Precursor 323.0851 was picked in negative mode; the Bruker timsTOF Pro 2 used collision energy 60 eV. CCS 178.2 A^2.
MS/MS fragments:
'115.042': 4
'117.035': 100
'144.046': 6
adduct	[M-H]-
candidate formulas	C15H14F2N2O4 (+0.7 ppm), C13H16F4N2OS (+1.3 ppm), C14H17F4O2P (+6.6 ppm), C13H11F3N6O (-7.0 ppm), C7H19ClF2N6O2S (-7.1 ppm); 75 CHNOPSFCl formulas within 10 ppm
formula	C15H14F2N2O4
fragments	144.046 C9H6NO-, 115.042 C8H5N-
name	4,4-difluoro-2-[(4-methyl-2-phenyl-1,3-oxazol-5-yl)formamido]butanoic acid
smiles	Cc1nc(-c2ccccc2)oc1C(=O)NC(CC(F)F)C(=O)O
